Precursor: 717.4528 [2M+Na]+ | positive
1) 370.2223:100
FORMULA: C18H29N5O2
FRAGMENTS: 370.2223 C18H29N5NaO2+
INSTRUMENT: Bruker timsTOF Pro 2
COLLISION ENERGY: 60 eV
CCS: 274.0
